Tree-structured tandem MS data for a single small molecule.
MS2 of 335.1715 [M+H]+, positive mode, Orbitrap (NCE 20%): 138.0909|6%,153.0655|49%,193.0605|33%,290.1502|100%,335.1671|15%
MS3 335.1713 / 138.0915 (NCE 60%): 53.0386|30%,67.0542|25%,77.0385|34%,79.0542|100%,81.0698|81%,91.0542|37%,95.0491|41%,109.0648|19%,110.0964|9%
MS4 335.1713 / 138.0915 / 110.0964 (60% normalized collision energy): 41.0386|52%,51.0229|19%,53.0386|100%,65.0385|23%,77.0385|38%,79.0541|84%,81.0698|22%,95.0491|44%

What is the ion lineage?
C16H23N4O4+, minus C8H11N3O3 gives C8H12NO+, minus CO gives C7H12N+
FORMULA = C16H22N4O4
SMILES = COC(=O)c1cccc(NC(=O)CNC2(C(N)=O)CCCCC2)n1
